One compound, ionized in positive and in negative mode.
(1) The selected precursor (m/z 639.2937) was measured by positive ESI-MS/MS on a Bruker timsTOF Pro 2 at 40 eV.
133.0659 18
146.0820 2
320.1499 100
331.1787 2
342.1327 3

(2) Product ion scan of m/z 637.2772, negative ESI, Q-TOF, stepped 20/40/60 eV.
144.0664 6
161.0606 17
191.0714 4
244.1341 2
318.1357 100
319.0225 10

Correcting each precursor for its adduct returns 319.1432 from 639.2937 as [2M+H]+, 319.1422 from 637.2772 as [2M-H]-.
Elemental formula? C17H21NO5
Which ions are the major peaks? from the [2M+H]+ precursor, 320.1499 C17H22NO5+, 133.0659 C9H9O+
Putative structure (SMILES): O=C(O)CC1CN(C(=O)CC2OCCc3ccccc32)CCO1
